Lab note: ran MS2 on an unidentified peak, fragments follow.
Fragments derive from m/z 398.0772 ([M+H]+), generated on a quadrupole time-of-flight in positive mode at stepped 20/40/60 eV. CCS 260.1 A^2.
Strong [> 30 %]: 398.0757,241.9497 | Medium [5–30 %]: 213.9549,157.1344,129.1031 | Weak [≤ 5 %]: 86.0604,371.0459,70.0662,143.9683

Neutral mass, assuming [M+H]+: 398.0772 - 1.0073 = 397.0699 Da.
At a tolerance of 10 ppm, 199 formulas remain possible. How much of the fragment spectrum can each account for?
C12H15ClF3N7OS 0.0 ppm, 98%
C11H16FN5O8S -1.1 ppm, 98%
C14H19Cl2F2N5S -1.8 ppm, 98%
C17H20ClN3O2S2 +3.5 ppm, 98%
Fragment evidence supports C17H20ClN3O2S2 and C11H16FN5O8S equally; accepted formula C17H20ClN3O2S2 at +3.5 ppm with RDBE 9.
Interpreting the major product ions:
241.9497 C9H5ClNOS2+, loss of C8H16N2O
213.9549 C8H5ClNS2+, loss of C9H16N2O2
157.1344 C8H17N2O+, loss of C9H4ClNOS2
129.1031 C6H13N2O+, loss of C11H8ClNOS2
86.0604 C4H8NO+, loss of C13H13ClN2OS2
Substructure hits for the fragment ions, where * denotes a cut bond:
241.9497 *C(=O)Cc1csc(-c2ccc(Cl)s2)n1
213.9549 *Cc1csc(-c2ccc(Cl)s2)n1
157.1344 *N1CCC(N2CCC(O)C2)C1
86.0604 *N1CCC(O)C1
Taken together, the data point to O=C(Cc1csc(-c2ccc(Cl)s2)n1)N1CCC(N2CCC(O)C2)C1 (C17H20ClN3O2S2).
